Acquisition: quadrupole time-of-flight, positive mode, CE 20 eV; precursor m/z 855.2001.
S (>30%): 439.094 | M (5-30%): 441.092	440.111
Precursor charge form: [2M+Na]+. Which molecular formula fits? C20H20N2O6S.
